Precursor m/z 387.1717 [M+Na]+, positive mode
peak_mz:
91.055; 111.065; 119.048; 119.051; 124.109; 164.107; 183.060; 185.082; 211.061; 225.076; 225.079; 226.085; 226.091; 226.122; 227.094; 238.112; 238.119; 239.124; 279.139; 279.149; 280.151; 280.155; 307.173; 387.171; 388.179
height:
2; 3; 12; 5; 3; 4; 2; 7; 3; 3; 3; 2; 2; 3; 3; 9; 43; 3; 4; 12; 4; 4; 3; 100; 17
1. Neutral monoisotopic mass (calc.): 364.1821
2. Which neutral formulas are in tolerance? C19H28N2O3S (+1.1 ppm), C9H26F2N8O3S (+2.2 ppm), C11H27ClF2N6O3 (+6.5 ppm), C16H29ClF4O2 (+8.9 ppm); 58 CHNOPSFCl formulas within 10 ppm
3. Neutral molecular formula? C19H28N2O3S
4. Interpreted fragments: 238.119 C14H17NNaO+, 238.112 C12H18N2OS+, 225.079 C9H16NNaO2S+, 185.082 C10H12NNaO+, 164.107 C10H14NO+, 119.048 C8H7O+
5. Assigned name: N-cyclobutyl-N-[1-(3-methylbenzoyl)azepan-4-yl]methanesulfonamide
6. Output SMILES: Cc1cccc(C(=O)N2CCCC(N(C3CCC3)S(C)(=O)=O)CC2)c1
7. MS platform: Bruker timsTOF Pro 2
8. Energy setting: 40 eV
9. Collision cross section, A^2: 192.5
